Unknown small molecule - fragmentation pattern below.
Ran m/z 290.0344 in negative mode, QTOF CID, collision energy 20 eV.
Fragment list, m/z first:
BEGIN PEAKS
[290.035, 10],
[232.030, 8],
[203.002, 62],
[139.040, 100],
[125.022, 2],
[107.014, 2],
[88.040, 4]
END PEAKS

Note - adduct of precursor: [M-H]-. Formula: C10H13NO7S. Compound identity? 2-[N-methyl-4-(methoxycarbonyl)-5-methylfuran-2-sulfonamido]acetic acid. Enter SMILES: O=C(O)CN(C)S(=O)(=O)c1cc(C(=O)OC)c(C)o1.
